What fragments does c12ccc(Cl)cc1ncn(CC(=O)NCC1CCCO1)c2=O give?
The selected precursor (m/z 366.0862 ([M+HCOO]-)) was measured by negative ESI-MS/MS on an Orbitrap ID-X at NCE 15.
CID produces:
320.0805 100 C15H15ClN3O3-
211.0276 3
193.0169 7 C9H6ClN2O-
44.9977 36
